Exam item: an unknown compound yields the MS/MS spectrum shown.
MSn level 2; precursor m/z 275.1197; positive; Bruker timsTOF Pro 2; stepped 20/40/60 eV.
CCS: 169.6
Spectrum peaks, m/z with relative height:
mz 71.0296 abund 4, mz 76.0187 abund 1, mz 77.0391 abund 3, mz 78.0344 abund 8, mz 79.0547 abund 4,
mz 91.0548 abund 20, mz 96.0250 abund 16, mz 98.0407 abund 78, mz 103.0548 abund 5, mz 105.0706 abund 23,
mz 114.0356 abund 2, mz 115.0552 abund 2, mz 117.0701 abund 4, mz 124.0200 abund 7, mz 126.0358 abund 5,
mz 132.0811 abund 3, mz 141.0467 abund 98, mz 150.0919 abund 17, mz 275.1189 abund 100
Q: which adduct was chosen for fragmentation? [M+H]+. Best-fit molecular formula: C15H15FN2O2. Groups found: amide; alcohol; benzene ring; pyridine; aryl fluoride. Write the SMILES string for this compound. O=C(NC(CCO)c1ccccc1)c1cncc(F)c1.
